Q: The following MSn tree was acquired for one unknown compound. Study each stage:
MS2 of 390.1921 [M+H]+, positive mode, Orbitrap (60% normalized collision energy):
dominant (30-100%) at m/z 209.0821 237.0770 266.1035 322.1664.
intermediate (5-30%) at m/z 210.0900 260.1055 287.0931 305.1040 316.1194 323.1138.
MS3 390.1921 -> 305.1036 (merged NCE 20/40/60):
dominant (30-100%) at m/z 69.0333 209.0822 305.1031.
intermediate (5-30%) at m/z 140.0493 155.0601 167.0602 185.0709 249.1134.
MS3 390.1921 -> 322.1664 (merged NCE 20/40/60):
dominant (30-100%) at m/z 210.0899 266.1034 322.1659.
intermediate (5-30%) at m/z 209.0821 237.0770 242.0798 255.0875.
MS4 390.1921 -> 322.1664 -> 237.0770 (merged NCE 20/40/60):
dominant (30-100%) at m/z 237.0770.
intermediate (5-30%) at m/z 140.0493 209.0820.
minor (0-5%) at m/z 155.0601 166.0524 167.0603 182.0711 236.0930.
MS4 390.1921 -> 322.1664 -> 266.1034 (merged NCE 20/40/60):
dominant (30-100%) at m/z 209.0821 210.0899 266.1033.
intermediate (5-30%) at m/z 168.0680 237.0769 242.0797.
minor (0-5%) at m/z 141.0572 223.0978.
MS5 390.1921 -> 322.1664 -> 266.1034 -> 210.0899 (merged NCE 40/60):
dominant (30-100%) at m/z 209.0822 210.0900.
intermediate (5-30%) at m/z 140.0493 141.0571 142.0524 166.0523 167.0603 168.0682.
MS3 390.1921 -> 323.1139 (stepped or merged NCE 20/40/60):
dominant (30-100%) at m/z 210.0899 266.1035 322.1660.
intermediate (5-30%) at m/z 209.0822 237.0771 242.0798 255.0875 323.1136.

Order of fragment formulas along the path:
C22H24N5O2+ -(C5H11N)-> C17H13N4O2+
C22H24N5O2+ -(C4H4O)-> C18H20N5O+ -(C5H11N)-> C13H9N4O+
C22H24N5O2+ -(C4H4O)-> C18H20N5O+ -(C4H8)-> C14H12N5O+ -(C2H2NO)-> C12H10N4+
formula: C22H23N5O2
class: Pyridines and derivatives / Phenylpyridines
smiles: CC1(C)CN(C(=O)c2ccc(-c3cccc4nc(NC(=O)C5CC5)nn34)cc2)C1
name: Solcitinib
